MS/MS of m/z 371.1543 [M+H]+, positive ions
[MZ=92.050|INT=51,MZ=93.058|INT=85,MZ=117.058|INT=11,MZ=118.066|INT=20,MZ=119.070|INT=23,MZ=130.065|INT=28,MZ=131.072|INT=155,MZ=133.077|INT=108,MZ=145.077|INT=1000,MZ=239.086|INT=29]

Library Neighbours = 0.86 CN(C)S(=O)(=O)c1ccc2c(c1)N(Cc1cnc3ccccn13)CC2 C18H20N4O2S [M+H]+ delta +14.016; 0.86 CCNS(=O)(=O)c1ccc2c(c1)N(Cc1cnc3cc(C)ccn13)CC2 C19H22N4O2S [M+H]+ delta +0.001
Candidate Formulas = C19H22N4O2S (+1.8 ppm), C22H24FO2P (-7.5 ppm), C15H26Cl2F2N4 (-8.7 ppm); 92 CHNOPSFCl formulas within 10 ppm
Formula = C19H22N4O2S
Precursor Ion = C19H23N4O2S+
Smiles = Cc1ccc2ncc(CN3CCc4ccc(S(=O)(=O)N(C)C)cc43)n2c1
Instrument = Bruker timsTOF Pro 2
Collision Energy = 60 eV
Ccs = 184.4
